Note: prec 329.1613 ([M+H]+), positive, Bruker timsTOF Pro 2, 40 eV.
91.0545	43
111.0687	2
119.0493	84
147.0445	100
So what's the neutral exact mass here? 328.1535
Possible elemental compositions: C17H20N4O3 (+1.5 ppm), C12H21ClN8O (+4.1 ppm), C17H25FO3S (+9.7 ppm); 44 CHNOPSFCl formulas within 10 ppm
What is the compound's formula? C17H20N4O3
Elemental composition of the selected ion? C17H21N4O3+
Fragment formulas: 147.0445 C9H7O2+; 119.0493 C8H7O+; 91.0545 C7H7+
Do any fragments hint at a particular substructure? 91.0545 = benzyl/tropylium
Connectivity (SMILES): Cn1cc(C2CN(C(=O)c3ccc4c(c3)COC4)CC2OC)nn1
